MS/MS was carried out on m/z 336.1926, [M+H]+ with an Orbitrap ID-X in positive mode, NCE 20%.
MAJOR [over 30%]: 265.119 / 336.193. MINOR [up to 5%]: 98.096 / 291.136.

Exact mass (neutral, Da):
335.1858
Molecular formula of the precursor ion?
C18H22N7+
What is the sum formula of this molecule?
C18H21N7
Structure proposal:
CCN1CCN(c2nc(Nc3ccccc3)c3nccnc3n2)CC1
Which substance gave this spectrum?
2-(4-ethylpiperazin-1-yl)-N-phenylpteridin-4-amine
